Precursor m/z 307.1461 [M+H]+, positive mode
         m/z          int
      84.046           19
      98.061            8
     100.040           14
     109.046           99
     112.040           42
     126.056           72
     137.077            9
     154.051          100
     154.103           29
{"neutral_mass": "306.1380", "formula": "C16H19FN2O3", "smiles": "O=C(CCN1C(=O)CCC1=O)NCCCc1cccc(F)c1", "instrument": "Bruker timsTOF Pro 2", "collision_energy": "40 eV", "ccs": "166.2"}
